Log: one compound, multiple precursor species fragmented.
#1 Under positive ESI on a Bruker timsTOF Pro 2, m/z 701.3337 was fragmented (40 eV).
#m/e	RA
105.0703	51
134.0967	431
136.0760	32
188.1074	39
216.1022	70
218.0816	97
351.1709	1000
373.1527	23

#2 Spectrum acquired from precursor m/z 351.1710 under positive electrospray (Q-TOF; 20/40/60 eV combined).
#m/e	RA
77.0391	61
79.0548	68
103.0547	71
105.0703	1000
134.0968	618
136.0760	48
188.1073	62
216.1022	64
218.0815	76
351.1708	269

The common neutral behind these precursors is 350.1632 from 701.3337 as [2M+H]+, 350.1637 from 351.1710 as [M+H]+.
Formula	C21H22N2O3
Fragments	from the [2M+H]+ precursor, 351.1709 C21H23N2O3+, 218.0816 C12H12NO3+, 216.1022 C13H14NO2+, 134.0967 C9H12N+, 105.0703 C8H9+
Smiles	O=C1CC(C(=O)N2CCOc3ccccc32)CN1CCc1ccccc1
